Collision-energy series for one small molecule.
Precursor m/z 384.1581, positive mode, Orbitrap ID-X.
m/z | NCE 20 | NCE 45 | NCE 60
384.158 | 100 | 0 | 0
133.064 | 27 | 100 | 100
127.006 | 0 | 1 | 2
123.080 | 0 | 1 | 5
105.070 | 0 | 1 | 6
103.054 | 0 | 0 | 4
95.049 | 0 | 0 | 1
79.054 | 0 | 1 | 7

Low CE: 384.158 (C20H23ClN5O+) most intense. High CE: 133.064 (C9H9O+) most intense.
Adduct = [M+H]+
Formula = C20H22ClN5O
Name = 1-{6-CHLORO-[1,2,4]TRIAZOLO[4,3-A]PYRIDIN-3-YL}-4-(4-ETHYLBENZOYL)-1,4-DIAZEPANE
Smiles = CCc1ccc(C(=O)N2CCCN(c3nnc4ccc(Cl)cn34)CC2)cc1
